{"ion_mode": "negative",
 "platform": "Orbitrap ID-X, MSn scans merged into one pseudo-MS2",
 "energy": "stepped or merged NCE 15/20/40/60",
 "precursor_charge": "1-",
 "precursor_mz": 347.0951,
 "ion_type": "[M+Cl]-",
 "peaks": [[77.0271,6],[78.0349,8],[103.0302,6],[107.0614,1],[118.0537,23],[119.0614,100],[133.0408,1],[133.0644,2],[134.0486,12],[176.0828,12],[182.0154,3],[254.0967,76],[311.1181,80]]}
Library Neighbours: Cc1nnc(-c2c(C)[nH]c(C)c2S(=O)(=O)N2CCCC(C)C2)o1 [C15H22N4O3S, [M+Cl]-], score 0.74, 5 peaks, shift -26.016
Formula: C13H20N4O3S
Fragments: 311.1181 C13H19N4O3S-; 176.0828 C9H10N3O-
Smiles: Cc1nnc(-c2c(C)[nH]c(C)c2S(=O)(=O)NC(C)CC)o1
Name: N-(BUTAN-2-YL)-2,5-DIMETHYL-4-(5-METHYL-1,3,4-OXADIAZOL-2-YL)-1H-PYRROLE-3-SULFONAMIDE
